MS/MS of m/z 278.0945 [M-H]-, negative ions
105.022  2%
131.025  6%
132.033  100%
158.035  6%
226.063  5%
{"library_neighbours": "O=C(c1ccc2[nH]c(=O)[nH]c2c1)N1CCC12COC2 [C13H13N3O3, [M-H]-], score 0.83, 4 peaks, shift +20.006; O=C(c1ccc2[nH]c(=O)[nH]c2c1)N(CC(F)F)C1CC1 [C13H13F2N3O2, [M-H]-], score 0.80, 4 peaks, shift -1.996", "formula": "C13H14FN3O3", "groups": "amide; alcohol; benzene ring; pyrrolidine; imidazole", "smiles": "C(O)C1CC(F)CN1C(=O)c1ccc2[nH]c(=O)[nH]c2c1", "instrument": "Bruker timsTOF Pro 2", "collision_energy": "60 eV", "ccs": "166.3"}
